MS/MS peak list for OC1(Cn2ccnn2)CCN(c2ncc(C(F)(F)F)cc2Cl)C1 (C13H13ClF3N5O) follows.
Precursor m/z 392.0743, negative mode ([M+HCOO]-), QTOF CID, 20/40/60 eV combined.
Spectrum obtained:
strong (>30%): 263.021 346.069 392.073
medium (5-30%): 68.025
weak (<5%): 201.026 227.040 261.015
CCS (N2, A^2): 182.9
